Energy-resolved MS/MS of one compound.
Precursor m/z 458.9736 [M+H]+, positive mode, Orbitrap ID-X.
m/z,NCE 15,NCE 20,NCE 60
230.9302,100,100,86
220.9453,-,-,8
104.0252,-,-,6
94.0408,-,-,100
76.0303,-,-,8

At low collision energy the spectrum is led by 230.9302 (C7H4IO+); at high energy, 94.0408 (C6H6O+) takes over.
fragments: 230.9302 C7H4IO+; 94.0408 C6H6O+
formula: C20H11IO5
smiles: O=C(Oc1c(-c2ccco2)oc2ccccc2c1=O)c1ccccc1I
